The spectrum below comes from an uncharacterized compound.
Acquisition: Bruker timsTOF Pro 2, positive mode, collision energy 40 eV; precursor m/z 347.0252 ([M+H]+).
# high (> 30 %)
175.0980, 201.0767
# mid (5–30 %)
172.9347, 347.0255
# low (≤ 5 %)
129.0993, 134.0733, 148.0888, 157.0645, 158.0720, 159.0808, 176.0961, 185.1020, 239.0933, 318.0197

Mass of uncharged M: 346.0178
Proposed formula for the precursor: C13H12BrN6O+
Which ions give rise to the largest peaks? 201.0767 C10H9N4O+, 175.0980 C9H11N4+, 172.9347 C4H2BrN2O+, 158.0720 C9H8N3+
Annotate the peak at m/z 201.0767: C10H9N4O+
The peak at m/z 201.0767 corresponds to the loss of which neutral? C3H3BrN2
Top-ranked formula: C13H11BrN6O
Total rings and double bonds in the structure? 11
Functional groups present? amide, benzene ring, pyrazole, aryl bromide
Connectivity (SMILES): Cn1cnnc1-c1cccc(NC(=O)c2[nH]ncc2Br)c1
